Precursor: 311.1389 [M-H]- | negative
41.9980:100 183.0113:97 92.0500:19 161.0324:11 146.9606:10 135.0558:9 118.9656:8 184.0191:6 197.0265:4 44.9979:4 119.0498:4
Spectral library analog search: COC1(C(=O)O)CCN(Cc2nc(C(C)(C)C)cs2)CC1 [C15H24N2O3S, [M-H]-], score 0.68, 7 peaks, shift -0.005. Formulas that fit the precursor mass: C14H24F3O2P (-1.4 ppm), C18H20N2O3 (-3.9 ppm), C9H22FN6O3P (-4.3 ppm), C10H22ClFN6O2 (-4.8 ppm); 19 CHNOPSFCl formulas within 5 ppm. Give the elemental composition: C18H20N2O3. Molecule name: 6-methyl-5-({[4-(propan-2-yl)phenyl]methyl}carbamoyl)pyridine-3-carboxylic acid. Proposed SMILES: C(=O)(O)c1cnc(C)c(C(=O)NCc2ccc(C(C)C)cc2)c1. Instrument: Orbitrap ID-X. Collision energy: 60% (normalized).
